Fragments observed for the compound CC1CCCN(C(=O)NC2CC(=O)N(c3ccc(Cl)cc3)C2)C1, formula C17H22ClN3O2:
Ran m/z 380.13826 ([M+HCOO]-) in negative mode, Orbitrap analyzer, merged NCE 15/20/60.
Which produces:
(380.13846 25)
(334.13267 732)
(193.01644 121)
(192.02143 83)
(150.01085 33)
(44.99765 1000)
(41.99803 89)
